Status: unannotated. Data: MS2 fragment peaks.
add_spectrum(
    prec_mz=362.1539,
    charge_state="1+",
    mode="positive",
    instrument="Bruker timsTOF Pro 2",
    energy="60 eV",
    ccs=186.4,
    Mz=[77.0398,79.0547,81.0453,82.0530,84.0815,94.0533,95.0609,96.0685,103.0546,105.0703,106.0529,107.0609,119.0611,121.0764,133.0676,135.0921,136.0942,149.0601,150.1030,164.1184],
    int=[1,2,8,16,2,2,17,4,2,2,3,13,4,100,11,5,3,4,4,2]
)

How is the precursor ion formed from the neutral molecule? [M+H]+
Parent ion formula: C18H24N3O3S+
Can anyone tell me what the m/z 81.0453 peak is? C4H5N2+
Empirical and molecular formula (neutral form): C18H23N3O3S
IHD? 9
Name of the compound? N-({5H,6H,7H,8H-imidazo[1,2-a]pyridin-6-yl}methyl)-N,2-dimethyl-2,3-dihydro-1-benzofuran-5-sulfonamide
Inferred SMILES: c1c(S(=O)(=O)N(C)CC2CCc3nccn3C2)ccc2c1CC(C)O2
